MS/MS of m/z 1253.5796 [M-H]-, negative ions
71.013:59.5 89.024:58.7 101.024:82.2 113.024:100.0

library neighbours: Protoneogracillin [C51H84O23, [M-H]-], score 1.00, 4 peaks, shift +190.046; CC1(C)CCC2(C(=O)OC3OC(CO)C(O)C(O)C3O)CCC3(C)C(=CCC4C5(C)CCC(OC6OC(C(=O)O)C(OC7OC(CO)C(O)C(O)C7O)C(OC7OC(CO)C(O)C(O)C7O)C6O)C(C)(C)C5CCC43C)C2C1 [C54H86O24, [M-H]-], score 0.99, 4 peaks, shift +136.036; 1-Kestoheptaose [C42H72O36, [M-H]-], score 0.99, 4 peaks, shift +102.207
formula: C58H94O29
fragments: 113.024 C5H5O3-; 101.024 C4H5O3-; 89.024 C3H5O3-; 71.013 C3H3O2-
class: Lipids and lipid-like molecules / Prenol lipids
np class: Terpenoids > Triterpenoids
smiles: C1(O)C(OC2C(O)CC3(C)C(CCC4(C)C3CC=C3C5CC(C)(C)CCC5(C(=O)OC5OCC(O)C(O)C5OC5OC(C)C(OC6OCC(O)C(O)C6O)C(O)C5O)C(O)CC34C)C2(CO)CO)OC(COC2OC(CO)C(O)C(O)C2O)C(O)C1O
name: Deapi-platycodin D3
reported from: Platycodon grandiflorus
instrument: Orbitrap ID-X
collision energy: NCE 45%
